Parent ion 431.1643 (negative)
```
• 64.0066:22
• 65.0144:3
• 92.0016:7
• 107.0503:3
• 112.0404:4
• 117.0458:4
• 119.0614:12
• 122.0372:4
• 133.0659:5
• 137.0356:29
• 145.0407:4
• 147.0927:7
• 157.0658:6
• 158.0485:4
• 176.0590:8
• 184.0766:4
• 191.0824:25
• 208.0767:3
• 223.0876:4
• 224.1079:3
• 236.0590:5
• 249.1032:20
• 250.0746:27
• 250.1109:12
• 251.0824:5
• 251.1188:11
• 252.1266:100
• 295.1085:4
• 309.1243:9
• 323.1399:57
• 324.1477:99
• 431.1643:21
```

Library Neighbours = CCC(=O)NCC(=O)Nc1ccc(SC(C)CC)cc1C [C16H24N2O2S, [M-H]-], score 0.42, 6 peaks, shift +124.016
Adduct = [M-H]-
Formula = C22H28N2O5S
Fragments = 191.0824 C10H11N2O2-; 176.0590 C9H8N2O2-; 147.0927 C9H11N2-
Smiles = CCCOc1ccc(S(=O)(=O)Nc2ccc3c(c2)N(C(=O)COC)CCC3)cc1C
Instrument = Orbitrap ID-X, MSn scans merged into one pseudo-MS2
Collision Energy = stepped or merged NCE 20/40/45/60
